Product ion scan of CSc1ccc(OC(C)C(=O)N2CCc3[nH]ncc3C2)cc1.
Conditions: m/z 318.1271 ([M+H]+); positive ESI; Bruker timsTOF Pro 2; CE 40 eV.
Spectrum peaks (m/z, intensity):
```text
167.054:104 C9H11OS+
164.083:90 C8H10N3O+
152.095:202
140.030:424
125.006:127 C6H5OS+
124.087:288 C6H10N3+
122.072:999 C6H8N3+
107.061:202 C6H7N2+
106.053:231 C6H6N2+
96.069:314 C5H8N2+
95.061:262 C5H7N2+
94.053:94 C5H6N2+
```
Ion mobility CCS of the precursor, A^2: 168.4
